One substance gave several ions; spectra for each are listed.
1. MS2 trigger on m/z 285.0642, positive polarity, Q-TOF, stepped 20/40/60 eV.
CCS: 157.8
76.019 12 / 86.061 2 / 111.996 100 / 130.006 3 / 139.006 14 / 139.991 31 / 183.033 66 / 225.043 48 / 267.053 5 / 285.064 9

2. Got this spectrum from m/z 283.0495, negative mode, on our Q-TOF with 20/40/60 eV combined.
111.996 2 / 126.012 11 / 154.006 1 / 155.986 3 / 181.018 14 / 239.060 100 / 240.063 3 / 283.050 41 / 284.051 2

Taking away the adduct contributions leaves 284.0569 from 285.0642 as [M+H]+; 284.0568 from 283.0495 as [M-H]-.
Empirical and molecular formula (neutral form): C12H13ClN2O4. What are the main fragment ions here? from the [M-H]- precursor, 239.060 C11H12ClN2O2-, 181.018 C8H6ClN2O-. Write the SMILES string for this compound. C(=O)(O)CC1COCCN1C(=O)c1ccc(Cl)cn1.
